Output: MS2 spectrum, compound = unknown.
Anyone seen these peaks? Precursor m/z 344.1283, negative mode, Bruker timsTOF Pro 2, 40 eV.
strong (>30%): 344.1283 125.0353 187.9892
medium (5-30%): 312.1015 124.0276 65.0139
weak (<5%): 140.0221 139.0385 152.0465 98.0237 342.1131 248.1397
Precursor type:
[M-H]-
Which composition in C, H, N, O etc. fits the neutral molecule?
C14H23N3O5S
Propose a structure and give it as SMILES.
COCCC1(CNS(=O)(=O)c2cc(C(=O)OC)n[nH]2)CCCC1
